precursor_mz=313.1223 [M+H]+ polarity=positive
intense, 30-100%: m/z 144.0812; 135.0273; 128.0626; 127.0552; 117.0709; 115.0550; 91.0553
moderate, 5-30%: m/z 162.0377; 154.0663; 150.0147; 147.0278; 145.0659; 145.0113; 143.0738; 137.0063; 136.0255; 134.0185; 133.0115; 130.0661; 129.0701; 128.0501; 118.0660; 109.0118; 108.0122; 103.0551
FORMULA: C14H20N2O4S
SMILES: COC(=O)C1CN(S(=O)(=O)N(C)C)CC1c1ccccc1
INSTRUMENT: Bruker timsTOF Pro 2
COLLISION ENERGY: 60 eV
CCS: 166.7
